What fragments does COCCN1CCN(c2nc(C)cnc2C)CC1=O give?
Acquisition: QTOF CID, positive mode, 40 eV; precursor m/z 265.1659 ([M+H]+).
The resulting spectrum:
70.0653,"21"
80.0494,"14"
102.0915,"30"
107.0607,"42"
109.0764,"100"
123.0919,"13"
136.0876,"61"
148.0870,"20"
150.1031,"98"
162.1026,"31"
164.0822,"14"
164.1186,"54"
